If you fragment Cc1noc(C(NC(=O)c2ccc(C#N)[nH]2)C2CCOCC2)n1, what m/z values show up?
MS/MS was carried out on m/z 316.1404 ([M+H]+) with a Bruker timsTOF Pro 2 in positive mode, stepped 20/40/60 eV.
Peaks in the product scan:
114.0915	100
198.1242	57
97.0652	52
119.0247	31
91.0295	11
316.1407	9
79.0546	4
232.1085	4
CCS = 176.8
